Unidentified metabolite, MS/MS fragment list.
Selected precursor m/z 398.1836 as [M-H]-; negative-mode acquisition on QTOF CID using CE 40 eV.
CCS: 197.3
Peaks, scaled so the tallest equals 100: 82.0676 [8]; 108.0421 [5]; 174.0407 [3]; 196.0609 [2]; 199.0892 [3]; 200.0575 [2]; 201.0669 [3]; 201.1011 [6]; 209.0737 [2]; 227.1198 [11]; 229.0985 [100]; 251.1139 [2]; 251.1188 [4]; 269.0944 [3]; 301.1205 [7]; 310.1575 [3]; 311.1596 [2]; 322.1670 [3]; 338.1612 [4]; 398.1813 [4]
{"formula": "C20H25N5O4", "smiles": "COC(=O)C1CCCCN1C(=O)c1cccc(NC(=O)CCc2cn(C)nn2)c1"}
